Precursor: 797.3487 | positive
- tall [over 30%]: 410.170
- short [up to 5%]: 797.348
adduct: [2M+Na]+
formula: C20H25N3O5
precursor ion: C40H50N6NaO10+
instrument: Bruker timsTOF Pro 2
collision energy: 20 eV
ccs: 277.0
